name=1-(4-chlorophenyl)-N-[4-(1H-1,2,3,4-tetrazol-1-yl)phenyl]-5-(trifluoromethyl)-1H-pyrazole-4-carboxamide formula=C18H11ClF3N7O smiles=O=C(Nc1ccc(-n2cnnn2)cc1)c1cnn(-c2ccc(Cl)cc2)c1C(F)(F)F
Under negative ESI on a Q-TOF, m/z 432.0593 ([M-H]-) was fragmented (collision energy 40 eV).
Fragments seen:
strong (>30%): 158.0363 175.0071 [C9H4ClN2-] 217.9995 245.0100 [C10H5ClF3N2-]
medium (5-30%): 126.0120 130.0411 [C7H4N3-] 131.0493 132.0565 142.0409 150.0112 254.0489 404.0532
weak (<5%): 88.0006 131.0239 274.0525 294.0611
